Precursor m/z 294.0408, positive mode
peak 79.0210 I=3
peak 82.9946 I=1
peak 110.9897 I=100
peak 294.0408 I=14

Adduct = [M+H]+
Formula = C11H10F3NO3S
Fragments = 110.9897 C5H3OS+
Groups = carboxylic acid; amide; pyrrolidine; thiophene; trifluoromethyl
Smiles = O=C(c1cccs1)N1CCC(C(=O)O)(C(F)(F)F)C1
Instrument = Orbitrap ID-X
Collision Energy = merged NCE 20/30/60
